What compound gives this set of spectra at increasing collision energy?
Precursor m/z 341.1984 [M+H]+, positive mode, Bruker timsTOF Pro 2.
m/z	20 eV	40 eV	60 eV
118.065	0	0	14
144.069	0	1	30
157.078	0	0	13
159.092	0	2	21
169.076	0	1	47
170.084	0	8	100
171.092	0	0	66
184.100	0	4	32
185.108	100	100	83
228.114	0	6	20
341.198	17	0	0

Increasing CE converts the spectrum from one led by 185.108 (C12H13N2+) to one led by 170.084 (C11H10N2+).
FORMULA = C19H24N4O2
NAME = N1-[(2-cyclopropyl-1-methyl-1H-1,3-benzodiazol-5-yl)methyl]-N'1,N'1-dimethylcyclopropane-1,1-dicarboxamide
SMILES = CN(C)C(=O)C1(C(=O)NCc2ccc3c(c2)nc(C2CC2)n3C)CC1
